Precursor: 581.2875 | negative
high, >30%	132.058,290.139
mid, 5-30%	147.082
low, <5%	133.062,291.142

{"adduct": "[2M-H]-", "formula": "C16H21NO4", "smiles": "CCCCN1C(=O)CC(C(=O)O)C1c1ccc(OC)cc1", "name": "1-butyl-2-(4-methoxyphenyl)-5-oxopyrrolidine-3-carboxylic acid", "instrument": "Bruker timsTOF Pro 2", "collision_energy": "60 eV", "ccs": "244.1"}
